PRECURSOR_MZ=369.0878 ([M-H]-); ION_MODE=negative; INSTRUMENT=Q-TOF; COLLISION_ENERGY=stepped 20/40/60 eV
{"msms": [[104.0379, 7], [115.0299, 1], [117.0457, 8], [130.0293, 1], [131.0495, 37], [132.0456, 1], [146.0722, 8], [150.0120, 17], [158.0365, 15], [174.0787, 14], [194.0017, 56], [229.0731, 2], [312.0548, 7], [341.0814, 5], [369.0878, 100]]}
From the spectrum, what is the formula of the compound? C17H15ClN6O2. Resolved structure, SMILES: Cn1nnnc1-c1cccc(NC(=O)CNC(=O)c2cccc(Cl)c2)c1.
